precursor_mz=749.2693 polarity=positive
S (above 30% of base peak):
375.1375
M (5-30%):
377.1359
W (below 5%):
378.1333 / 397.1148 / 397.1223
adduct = [2M+H]+
formula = C19H22N2O4S
instrument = Bruker timsTOF Pro 2
collision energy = 20 eV
ccs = 259.0
